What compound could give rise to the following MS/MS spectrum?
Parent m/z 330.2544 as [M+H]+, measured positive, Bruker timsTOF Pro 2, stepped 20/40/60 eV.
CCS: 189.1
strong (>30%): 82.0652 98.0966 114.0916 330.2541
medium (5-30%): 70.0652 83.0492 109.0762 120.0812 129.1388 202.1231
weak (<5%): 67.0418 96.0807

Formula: C20H31N3O
Smiles: c1ccc(C(CN(C)C2CCN(C)CC2)NC(=O)C2CC2C)cc1
Name: 2-methyl-N-{2-[methyl(1-methylpiperidin-4-yl)amino]-1-phenylethyl}cyclopropane-1-carboxamide
